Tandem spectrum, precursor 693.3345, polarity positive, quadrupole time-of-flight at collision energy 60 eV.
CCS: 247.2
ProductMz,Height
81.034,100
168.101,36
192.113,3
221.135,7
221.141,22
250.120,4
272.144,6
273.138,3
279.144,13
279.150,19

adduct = [2M+H]+
formula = C17H22N4O4
smiles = Cn1c(C2C(C3CC3)CCN2C(=O)COCc2ccco2)n[nH]c1=O
